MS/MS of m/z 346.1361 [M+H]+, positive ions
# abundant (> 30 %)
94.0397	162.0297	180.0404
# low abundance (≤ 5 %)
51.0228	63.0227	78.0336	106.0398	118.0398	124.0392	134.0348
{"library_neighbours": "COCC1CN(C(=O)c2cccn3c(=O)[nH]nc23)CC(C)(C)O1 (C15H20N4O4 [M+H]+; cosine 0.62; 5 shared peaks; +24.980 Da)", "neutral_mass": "345.1289", "formula": "C18H17F2N3O2", "fragments": "162.0297 C7H4N3O2+; 134.0348 C6H4N3O+", "class": "Carbonyl compounds", "smiles": "CCCCOc1c(C(=O)c2c(F)cc(C)cc2F)cnc2[nH]ncc12", "name": "4GF4A623RF", "instrument": "Orbitrap ID-X", "collision_energy": "NCE 60%"}
